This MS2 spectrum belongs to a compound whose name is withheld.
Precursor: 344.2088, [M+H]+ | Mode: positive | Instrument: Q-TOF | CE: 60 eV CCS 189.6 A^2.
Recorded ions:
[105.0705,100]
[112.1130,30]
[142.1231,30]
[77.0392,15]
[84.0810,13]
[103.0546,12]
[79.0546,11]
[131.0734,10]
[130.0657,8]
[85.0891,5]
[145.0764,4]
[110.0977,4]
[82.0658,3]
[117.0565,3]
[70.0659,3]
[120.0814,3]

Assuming [M+H]+, subtracting the adduct gives 344.2088 - 1.0073 = 343.2015 Da for the neutral.
Formula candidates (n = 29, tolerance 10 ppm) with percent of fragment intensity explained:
C15H26FN5O3 -1.3 ppm, 94%
C18H25N5O2 +2.0 ppm, 99%
C16H30N3O3P -2.8 ppm, 94%
C15H29N5O2S -7.8 ppm, 94%
C18H30FNO2S +9.9 ppm, 94%
C18H25N5O2 is favoured by the fragmentation data (+2.0 ppm; RDBE 9).
Peak-by-peak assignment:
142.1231 C8H16NO+, loss of C10H10N4O
112.1130 C7H14N+, loss of C11H12N4O2
105.0705 C8H9+, loss of C10H17N5O2
103.0546 C8H7+, loss of C10H19N5O2
84.0810 C5H10N+, loss of C13H16N4O2
79.0546 C6H7+, loss of C12H19N5O2
77.0392 C6H5+, loss of C12H21N5O2; phenyl
Substructures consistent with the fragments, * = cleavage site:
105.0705 *Cc1ccc(C)cc1
103.0546 *Cc1ccc(C)cc1
79.0546 *c1ccc(*)cc1
77.0392 *c1ccc(*)cc1
With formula C18H25N5O2, the structure that explains the spectrum is C(C(=O)N1CC(C)OC(C)(C)C1)n1nnc(Cc2ccc(C)cc2)n1.
